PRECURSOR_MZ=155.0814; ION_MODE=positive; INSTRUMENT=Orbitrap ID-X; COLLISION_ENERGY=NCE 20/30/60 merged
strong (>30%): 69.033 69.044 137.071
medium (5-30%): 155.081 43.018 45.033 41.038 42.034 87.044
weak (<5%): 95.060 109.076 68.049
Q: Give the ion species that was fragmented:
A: [M+H]+
Q: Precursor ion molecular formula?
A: C7H11N2O2+
Q: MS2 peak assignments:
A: 137.071 C7H9N2O+, 95.060 C5H7N2+, 87.044 C4H7O2+, 69.044 C3H5N2+, 69.033 C4H5O+, 45.033 C2H5O+, 43.018 C2H3O+, 41.038 C3H5+
Q: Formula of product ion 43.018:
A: C2H3O+
Q: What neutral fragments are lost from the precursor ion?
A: H2O (water) to 137.071, C2H4O2 (acetic acid) to 95.060
Q: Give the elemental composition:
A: C7H10N2O2
Q: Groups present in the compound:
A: carboxylic acid, pyrazole
Q: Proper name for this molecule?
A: 3-(1H-Pyrazol-1-yl)butanoic acid
Q: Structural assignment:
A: CC(CC(=O)O)n1cccn1
